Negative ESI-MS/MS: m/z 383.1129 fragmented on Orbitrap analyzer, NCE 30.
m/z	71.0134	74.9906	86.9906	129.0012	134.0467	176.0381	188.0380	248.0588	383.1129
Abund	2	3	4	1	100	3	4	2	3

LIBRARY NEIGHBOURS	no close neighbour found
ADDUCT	[M-H]-
FORMULA	C14H20N6O5S
DIAGNOSTIC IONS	134.0467 = deprotonated adenine
NP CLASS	Carbohydrates / Nucleosides
SMILES	Nc1ncnc2c1ncn2C1OC(CSCCC(N)C(=O)O)C(O)C1O
NAME	S-adenosylhomocysteine
MAIN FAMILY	Hominidae
